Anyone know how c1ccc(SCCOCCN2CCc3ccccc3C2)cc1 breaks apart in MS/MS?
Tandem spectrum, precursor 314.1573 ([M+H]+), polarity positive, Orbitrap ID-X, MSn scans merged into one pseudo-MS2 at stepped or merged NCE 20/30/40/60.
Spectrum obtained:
|m/z|norm. int. %|
|---:|---:|
|56.0494|14|
|58.9949|7|
|65.0385|53|
|68.9793|9|
|91.0541|77|
|95.0490|6|
|103.0540|6|
|104.0619|6|
|109.0105|100|
|115.0541|8|
|117.0697|10|
|135.0261|75|
|137.0418|81|
|160.1120|62|
|181.0681|7|
|314.1572|81|
